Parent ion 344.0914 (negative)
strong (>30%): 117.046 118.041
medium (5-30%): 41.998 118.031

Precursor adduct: [M+Cl]-
Best-fit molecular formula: C16H15N5O2
Key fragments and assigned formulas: 118.041 C6H4N3-, 117.046 C7H5N2-, 41.998 CNO-
Do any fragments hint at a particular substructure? 41.998 = cyanate
Assigned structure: COc1ccccc1C=NNC(=O)Cn1nc2ccccc2n1
Instrument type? Orbitrap ID-X
Which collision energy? NCE 60%
